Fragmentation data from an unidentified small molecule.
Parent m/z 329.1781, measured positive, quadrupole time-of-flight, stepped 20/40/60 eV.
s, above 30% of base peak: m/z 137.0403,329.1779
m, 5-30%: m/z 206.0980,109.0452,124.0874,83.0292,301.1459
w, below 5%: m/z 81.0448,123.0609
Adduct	[M+H]+
Neutral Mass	328.1699
Precursor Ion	C18H22FN4O+
Fragments	301.1459 C16H18FN4O+; 206.0980 C12H13FNO+; 137.0403 C8H6FO+; 124.0874 C6H10N3+; 109.0452 C7H6F+
Neutral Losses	C2H4 (ethylene) to 301.1459
Diagnostic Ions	109.0452 = fluorobenzyl
Formula	C18H21FN4O
Rdbe	10
Groups	amide, tertiary amine, benzene ring, pyrrolidine, pyrimidine, aryl fluoride
Smiles	Cc1ccc(C(=O)N2CCC(N(C)Cc3ncccn3)C2)c(F)c1
Name	1-(2-fluoro-4-methylbenzoyl)-N-methyl-N-[(pyrimidin-2-yl)methyl]pyrrolidin-3-amine
